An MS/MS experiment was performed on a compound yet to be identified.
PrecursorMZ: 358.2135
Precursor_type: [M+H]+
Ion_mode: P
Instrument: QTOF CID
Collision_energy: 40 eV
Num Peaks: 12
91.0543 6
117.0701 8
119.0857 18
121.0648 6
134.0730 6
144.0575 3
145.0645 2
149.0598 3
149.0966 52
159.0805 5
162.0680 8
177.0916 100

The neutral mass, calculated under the [M+H]+ assumption, is 358.2135 - 1.0073 = 357.2062 Da.
Filtering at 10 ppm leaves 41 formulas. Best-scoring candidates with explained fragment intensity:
C13H27N9OS +0.8 ppm, 100%
C20H27N3O3 +2.7 ppm, 100%
C14H28N7O2P +5.6 ppm, 100%
C13H24FN9O2 +7.1 ppm, 100%
Result: C20H27N3O3 (+2.7 ppm, RDBE 9). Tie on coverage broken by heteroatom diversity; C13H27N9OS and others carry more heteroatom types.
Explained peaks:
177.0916 C11H13O2+, loss of C9H15N3O
162.0680 C8H8N3O+, loss of C12H20O2
159.0805 C11H11O+, loss of C9H17N3O2
149.0966 C10H13O+, loss of C10H15N3O2
134.0730 C7H8N3+, loss of C13H20O3
121.0648 C8H9O+, loss of C12H19N3O2
119.0857 C9H11+, loss of C11H17N3O3
117.0701 C9H9+, loss of C11H19N3O3
91.0543 C7H7+, loss of C13H21N3O3; benzyl/tropylium
Substructure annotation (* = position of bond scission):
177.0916 *Cc1cc(OC)cc2c1OC(C)C2
149.0966 *Cc1cc(*)cc2c1OC(C)C2
Confirmed: CCn1ccnc1C1OCCC1NCc1cc(OC)cc2c1OC(C)C2 (C20H27N3O3).
